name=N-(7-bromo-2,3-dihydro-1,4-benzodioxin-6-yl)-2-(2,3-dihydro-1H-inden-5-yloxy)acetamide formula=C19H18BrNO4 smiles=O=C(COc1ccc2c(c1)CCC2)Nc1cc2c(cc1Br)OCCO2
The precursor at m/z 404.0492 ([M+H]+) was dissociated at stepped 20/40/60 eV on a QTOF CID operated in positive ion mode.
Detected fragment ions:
TALL (over 30%):
117.070 [C9H9+] / 147.081 [C10H11O+] / 164.071 [C9H10NO2+] / 192.066 [C10H10NO3+] / 325.132 [C19H19NO4+]
MEDIUM (5 to 30%):
241.982 [C9H9BrNO2+] / 404.051 [C19H19BrNO4+]
